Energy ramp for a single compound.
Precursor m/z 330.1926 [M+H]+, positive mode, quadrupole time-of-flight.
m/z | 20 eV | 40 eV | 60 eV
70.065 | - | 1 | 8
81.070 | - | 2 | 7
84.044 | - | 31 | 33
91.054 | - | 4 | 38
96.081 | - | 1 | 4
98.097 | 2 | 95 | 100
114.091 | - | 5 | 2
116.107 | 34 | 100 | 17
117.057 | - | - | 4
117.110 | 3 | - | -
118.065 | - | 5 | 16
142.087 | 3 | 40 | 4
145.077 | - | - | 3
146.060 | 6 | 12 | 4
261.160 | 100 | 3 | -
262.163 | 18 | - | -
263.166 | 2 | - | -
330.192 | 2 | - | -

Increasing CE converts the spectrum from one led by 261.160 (C15H21N2O2+) to one led by 98.097 (C6H12N+).
{"fragments": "261.160 C15H21N2O2+, 146.060 C9H8NO+, 142.087 C7H12NO2+, 118.065 C8H8N+, 116.107 C6H14NO+, 98.097 C6H12N+, 91.054 C7H7+, 84.044 C4H6NO+", "formula": "C17H23N5O2", "smiles": "CC1CN(C(=O)NCc2ccc(Cn3cncn3)cc2)CC(C)O1"}
